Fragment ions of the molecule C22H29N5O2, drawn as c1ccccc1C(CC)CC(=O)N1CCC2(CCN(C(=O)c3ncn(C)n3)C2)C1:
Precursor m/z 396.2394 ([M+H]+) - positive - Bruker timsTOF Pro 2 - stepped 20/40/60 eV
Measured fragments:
m/z 396.240: 100 "C22H30N5O2+", 236.152: 57 "C11H18N5O+", 139.062: 8 "C5H7N4O+", 127.062: 7 "C4H7N4O+", 110.097: 8 "C7H12N+", 110.036: 16 "C4H4N3O+", 91.055: 20 "C7H7+".
